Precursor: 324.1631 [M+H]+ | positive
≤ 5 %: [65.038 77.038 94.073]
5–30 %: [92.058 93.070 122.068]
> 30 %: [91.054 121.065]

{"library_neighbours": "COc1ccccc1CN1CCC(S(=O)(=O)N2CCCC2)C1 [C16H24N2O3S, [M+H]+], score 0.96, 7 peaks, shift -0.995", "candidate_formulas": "C17H25NO3S (+1.0 ppm), C12H26ClN5OS (+3.6 ppm), C11H26N5O2PS (+4.1 ppm), C14H24ClF2N3O (-5.5 ppm); 27 CHNOPSFCl formulas within 10 ppm", "formula": "C17H25NO3S", "precursor_ion": "C17H26NO3S+", "smiles": "C1(CN(Cc2ccccc2OC)C(=O)C(C)SC)CCCO1", "name": "N-[(2-methoxyphenyl)methyl]-2-(methylsulfanyl)-N-[(oxolan-2-yl)methyl]propanamide", "instrument": "Bruker timsTOF Pro 2", "collision_energy": "40 eV", "ccs": "171.5"}
